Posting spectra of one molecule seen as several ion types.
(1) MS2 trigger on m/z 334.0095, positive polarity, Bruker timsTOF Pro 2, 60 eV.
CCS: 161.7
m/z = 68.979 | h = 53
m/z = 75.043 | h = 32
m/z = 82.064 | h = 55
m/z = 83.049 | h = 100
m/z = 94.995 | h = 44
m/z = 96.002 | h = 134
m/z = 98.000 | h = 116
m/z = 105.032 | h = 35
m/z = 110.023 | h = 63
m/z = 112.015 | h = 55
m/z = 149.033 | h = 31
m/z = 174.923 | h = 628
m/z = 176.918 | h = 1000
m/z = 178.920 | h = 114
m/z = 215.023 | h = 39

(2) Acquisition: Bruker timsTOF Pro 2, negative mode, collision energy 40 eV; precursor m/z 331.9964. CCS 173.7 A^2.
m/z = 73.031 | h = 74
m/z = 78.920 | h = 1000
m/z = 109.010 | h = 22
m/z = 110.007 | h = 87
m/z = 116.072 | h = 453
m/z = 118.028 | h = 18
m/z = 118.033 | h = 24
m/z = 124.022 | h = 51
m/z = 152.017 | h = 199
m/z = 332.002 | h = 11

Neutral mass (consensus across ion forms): 333.0022 from 334.0095 as [M+H]+, 333.0037 from 331.9964 as [M-H]-
Which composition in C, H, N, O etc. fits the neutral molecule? C12H16BrNO3S
Identify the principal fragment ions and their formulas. from the [M-H]- precursor, 152.017 C7H6NOS-; 124.022 C6H6NS-; 116.072 C5H10NO2-; 78.920 Br-; 73.031 C3H5O2-
Title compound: 3-[3-(4-bromothiophen-2-yl)propanamido]-2-methylbutanoic acid
Propose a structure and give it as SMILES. CC(NC(=O)CCc1cc(Br)cs1)C(C)C(=O)O
